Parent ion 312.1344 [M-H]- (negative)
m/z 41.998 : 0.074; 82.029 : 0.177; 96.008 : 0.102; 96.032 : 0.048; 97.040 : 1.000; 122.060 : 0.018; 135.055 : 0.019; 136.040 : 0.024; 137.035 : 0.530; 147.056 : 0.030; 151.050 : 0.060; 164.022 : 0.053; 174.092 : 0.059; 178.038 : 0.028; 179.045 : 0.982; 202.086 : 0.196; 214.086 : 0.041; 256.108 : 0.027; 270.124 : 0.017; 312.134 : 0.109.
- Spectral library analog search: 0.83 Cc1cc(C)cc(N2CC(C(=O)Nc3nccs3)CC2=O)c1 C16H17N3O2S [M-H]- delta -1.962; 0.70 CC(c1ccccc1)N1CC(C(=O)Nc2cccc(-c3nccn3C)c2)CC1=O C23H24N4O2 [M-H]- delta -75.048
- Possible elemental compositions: C14H23ClF3NO (-1.1 ppm), C12H28ClN3S2 (+1.1 ppm), C10H16FN9O2 (+1.8 ppm), C17H19N3O3 (-3.1 ppm), C8H21FN7O3P (-3.4 ppm); 17 CHNOPSFCl formulas within 5 ppm
- From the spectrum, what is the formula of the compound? C17H19N3O3
- Parent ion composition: C17H18N3O3-
- Major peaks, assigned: 179.045 C8H7N2O3-, 137.035 C6H5N2O2-, 97.040 C4H5N2O-
- RDB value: 10
- 2D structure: CCc1ccc(N2CC(C(=O)Nc3cc(C)on3)CC2=O)cc1
- Instrument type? Orbitrap ID-X
- CE: NCE 30%
